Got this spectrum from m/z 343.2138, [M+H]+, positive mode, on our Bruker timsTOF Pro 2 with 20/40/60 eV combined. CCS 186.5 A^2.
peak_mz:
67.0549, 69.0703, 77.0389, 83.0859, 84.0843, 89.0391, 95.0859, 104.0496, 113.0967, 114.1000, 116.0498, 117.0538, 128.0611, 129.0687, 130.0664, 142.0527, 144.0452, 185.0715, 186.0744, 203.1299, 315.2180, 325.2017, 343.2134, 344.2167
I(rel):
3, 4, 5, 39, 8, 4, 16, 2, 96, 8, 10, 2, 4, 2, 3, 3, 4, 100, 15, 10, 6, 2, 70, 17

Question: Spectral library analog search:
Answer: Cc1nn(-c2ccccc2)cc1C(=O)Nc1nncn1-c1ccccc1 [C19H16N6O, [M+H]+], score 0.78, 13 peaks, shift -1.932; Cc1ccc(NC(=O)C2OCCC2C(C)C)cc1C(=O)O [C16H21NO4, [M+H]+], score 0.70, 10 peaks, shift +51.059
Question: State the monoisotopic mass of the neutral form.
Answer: 342.2056
Question: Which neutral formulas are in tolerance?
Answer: C17H31N2O3P (-2.1 ppm), C19H26N4O2 (+2.8 ppm), C19H34OS2 (+4.1 ppm), C16H30N4O2S (-7.1 ppm), C13H31ClN4O4 (+9.2 ppm); 33 CHNOPSFCl formulas within 10 ppm
Question: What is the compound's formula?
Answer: C19H26N4O2
Question: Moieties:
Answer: amide; nitrile; pyridine; piperidine
Question: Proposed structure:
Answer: O=C(C1OCCC1C(C)C)N1CCC(Nc2ccc(C#N)cn2)CC1
